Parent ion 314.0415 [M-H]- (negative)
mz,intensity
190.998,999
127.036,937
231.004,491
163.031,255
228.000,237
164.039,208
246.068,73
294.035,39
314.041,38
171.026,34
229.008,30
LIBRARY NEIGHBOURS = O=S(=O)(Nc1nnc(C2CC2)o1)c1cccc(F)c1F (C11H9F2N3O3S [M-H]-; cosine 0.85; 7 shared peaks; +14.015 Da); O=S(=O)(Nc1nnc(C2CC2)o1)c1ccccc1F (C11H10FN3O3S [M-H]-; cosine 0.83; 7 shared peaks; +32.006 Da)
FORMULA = C12H11F2N3O3S
FRAGMENTS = 294.035 C12H9FN3O3S-; 127.036 C7H5F2-
SMILES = c1(S(=O)(=O)Nc2nnc(C3CC3)o2)cc(F)c(C)cc1F
INSTRUMENT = Orbitrap ID-X
COLLISION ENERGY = NCE 30
